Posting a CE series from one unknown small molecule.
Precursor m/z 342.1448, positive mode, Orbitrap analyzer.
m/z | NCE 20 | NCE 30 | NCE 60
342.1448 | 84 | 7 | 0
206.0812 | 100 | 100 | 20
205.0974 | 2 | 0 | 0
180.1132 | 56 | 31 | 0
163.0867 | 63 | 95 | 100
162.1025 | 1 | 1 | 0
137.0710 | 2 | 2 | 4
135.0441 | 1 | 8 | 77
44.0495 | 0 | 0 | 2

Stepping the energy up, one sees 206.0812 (C11H12NO3+) lose its lead to 163.0867 (C9H11N2O+).
Adduct: [M+H]+
Fragments: 206.0812 C11H12NO3+; 180.1132 C9H14N3O+; 163.0867 C9H11N2O+; 135.0441 C8H7O2+
Formula: C18H19N3O4
Smiles: O=C(Cc1ccc2c(c1)OCO2)NCCn1nc2c(cc1=O)CCC2
